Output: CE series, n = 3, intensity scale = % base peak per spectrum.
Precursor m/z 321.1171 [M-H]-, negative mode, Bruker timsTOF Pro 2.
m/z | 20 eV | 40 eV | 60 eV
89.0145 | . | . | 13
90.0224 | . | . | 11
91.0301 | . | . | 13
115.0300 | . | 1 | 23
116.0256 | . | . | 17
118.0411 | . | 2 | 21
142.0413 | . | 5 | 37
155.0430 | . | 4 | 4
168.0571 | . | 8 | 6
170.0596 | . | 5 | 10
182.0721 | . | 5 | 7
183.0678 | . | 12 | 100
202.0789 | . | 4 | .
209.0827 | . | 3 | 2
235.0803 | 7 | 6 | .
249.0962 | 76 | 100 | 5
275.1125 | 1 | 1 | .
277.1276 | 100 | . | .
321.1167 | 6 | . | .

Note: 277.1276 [C14H15F2N4-] is the top peak at low CE, replaced by 183.0678 [C10H7N4-] once the energy is high.
FRAGMENTS	277.1276 C14H15F2N4-; 249.0962 C12H11F2N4-; 183.0678 C10H7N4-; 115.0300 C7H3N2-; 91.0301 C5H3N2-; 90.0224 C5H2N2-; 89.0145 C5HN2-
FORMULA	C15H16F2N4O2
SMILES	CC(C)c1nc(C=Cc2cnn(CC(F)F)c2)ncc1C(=O)O
NAME	2-{2-[1-(2,2-difluoroethyl)-1H-pyrazol-4-yl]ethenyl}-4-(propan-2-yl)pyrimidine-5-carboxylic acid
